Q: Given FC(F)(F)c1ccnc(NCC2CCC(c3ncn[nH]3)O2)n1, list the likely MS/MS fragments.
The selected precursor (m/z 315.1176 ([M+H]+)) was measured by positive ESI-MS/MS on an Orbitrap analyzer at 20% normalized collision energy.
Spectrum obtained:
315.118; 1.00 | 297.108; 0.12 | 246.085; 0.06 | 202.059; 0.02 | 152.082; 0.20 | 134.071; 0.15
98.035; 0.06
